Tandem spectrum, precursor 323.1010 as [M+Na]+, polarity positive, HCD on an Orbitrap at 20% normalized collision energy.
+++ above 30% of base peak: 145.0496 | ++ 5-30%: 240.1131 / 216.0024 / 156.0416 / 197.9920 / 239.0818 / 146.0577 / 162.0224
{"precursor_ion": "C16H16N2NaO4+", "formula": "C16H16N2O4", "rdbe": "10", "groups": "methoxy; benzene ring", "smiles": "COc1ccc(C=NOC(=O)Nc2ccccc2OC)cc1"}
